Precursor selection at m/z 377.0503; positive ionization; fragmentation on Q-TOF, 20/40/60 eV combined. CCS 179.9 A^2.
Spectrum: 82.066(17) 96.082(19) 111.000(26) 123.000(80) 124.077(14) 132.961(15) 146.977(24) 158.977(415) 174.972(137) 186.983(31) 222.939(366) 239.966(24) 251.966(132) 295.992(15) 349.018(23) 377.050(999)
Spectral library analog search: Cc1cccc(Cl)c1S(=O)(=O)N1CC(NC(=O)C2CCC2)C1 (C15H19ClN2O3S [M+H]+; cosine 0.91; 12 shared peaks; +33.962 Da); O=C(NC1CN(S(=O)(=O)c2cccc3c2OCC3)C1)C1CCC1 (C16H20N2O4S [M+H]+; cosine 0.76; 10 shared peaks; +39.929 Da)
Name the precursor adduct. [M+H]+
Top-ranked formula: C15H18Cl2N2O3S
What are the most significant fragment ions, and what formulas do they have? 251.966 C8H8Cl2NO2S+, 222.939 C7H5Cl2O2S+, 158.977 C7H5Cl2+
Please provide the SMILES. Cc1ccc(Cl)c(S(=O)(=O)N2CC(NC(=O)C3CCC3)C2)c1Cl
